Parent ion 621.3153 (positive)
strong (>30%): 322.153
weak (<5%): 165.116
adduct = [2M+Na]+
formula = C17H21N3O2
instrument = Bruker timsTOF Pro 2
collision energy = 40 eV
ccs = 260.9
